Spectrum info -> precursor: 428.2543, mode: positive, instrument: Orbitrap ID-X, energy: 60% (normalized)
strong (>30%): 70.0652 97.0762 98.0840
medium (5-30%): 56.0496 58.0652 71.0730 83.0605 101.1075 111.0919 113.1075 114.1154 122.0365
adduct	[M+H]+
candidate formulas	C24H33N3O4 (-0.2 ppm), C22H35F2N3OS (+0.3 ppm), C14H31F2N9O4 (+0.7 ppm), C18H39Cl2N5O2 (-2.5 ppm), C21H34FN3O5 (-2.9 ppm); 35 CHNOPSFCl formulas within 5 ppm
formula	C24H33N3O4
rdbe	10
name	ranolazine
smiles	COc1ccccc1OCC(O)CN1CCN(CC(=O)Nc2c(C)cccc2C)CC1
